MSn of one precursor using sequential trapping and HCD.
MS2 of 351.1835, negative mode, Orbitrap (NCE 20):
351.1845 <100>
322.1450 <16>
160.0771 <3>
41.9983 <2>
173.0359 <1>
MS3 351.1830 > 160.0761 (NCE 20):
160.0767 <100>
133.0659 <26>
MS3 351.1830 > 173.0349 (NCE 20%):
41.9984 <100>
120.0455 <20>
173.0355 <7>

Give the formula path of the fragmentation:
C20H23N4O2- -(C10H13N3O)-> C10H10NO-
C20H23N4O2- -(C11H18N2)-> C9H5N2O2-
Adduct: [M-H]-
Formula: C20H24N4O2
Smiles: Cn1nc2c(c1CNC(=O)c1cccc(C(=O)NC3CC3)c1)CCCC2
